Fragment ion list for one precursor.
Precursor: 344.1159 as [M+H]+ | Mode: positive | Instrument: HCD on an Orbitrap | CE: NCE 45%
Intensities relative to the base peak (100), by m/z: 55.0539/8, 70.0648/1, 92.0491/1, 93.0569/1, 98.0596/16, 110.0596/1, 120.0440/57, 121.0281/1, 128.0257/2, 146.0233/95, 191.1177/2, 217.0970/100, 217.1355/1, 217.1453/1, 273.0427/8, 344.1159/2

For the [M+H]+ case the neutral comes to 344.1159 - 1.0073 = 343.1086 Da.
Got 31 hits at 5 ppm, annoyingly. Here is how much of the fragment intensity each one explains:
C17H18N3O3P +0.1 ppm, 100%
C18H18ClN3O2 -0.4 ppm, 100%
C16H14FN5O3 +1.6 ppm, 100%
C13H15F2N5O4 -1.7 ppm, 100%
Candidates C18H18ClN3O2 and C17H18N3O3P share identical fragment coverage; final call C18H18ClN3O2 (-0.4 ppm, RDBE 11).
My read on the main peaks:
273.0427 C14H10ClN2O2+, loss of pyrrolidine (C4H9N)
217.0970 C12H13N2O2+, loss of C6H6ClN
146.0233 C8H4NO2+, loss of C10H15ClN2
120.0440 C7H6NO+, loss of C11H13ClN2O
98.0596 C5H8NO+, loss of C13H11ClN2O
55.0539 C4H7+, loss of C14H12ClN3O2
Fragment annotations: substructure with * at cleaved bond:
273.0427 *C(=O)c1ccc(NC(=O)Nc2cccc(Cl)c2)cc1
217.0970 *C(=O)Nc1ccc(C(=O)N2CCCC2)cc1
146.0233 *C(=O)Nc1ccc(C(*)=O)cc1
98.0596 *C(=O)N1CCCC1
The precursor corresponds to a C18H18ClN3O2 species with structure O=C(Nc1ccc(C(=O)N2CCCC2)cc1)Nc1cccc(Cl)c1.
